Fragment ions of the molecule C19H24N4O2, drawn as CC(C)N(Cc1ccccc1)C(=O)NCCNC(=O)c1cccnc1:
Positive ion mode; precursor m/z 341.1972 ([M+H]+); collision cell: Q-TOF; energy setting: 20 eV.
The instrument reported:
peak_mz,I
91.054,100
106.029,10
148.087,3
149.071,4
150.128,50
176.108,4
192.077,12
256.145,10
282.125,2
341.197,19
CCS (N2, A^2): 187.6
